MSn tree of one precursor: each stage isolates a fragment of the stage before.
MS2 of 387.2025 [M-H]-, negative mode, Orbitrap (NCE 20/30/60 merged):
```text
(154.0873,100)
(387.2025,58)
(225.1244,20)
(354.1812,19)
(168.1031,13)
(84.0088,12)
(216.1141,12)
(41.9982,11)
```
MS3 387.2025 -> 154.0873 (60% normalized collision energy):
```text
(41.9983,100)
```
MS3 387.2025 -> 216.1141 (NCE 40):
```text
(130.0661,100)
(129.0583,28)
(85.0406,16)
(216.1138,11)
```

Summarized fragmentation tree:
C20H27N4O4- -(C12H15N3O2)-> C8H12NO2-
C20H27N4O4- -(C8H13NO3)-> C12H14N3O-
Question: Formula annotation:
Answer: C20H28N4O4
Question: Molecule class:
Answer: Carboxylic acids and derivatives / Amino acids, peptides, and analogues
Question: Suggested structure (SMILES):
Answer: CNC(=O)C(Cc1c[nH]c2ccccc12)NC(=O)C(CC(=O)NO)CC(C)C
Question: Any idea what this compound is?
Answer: Ilomastat
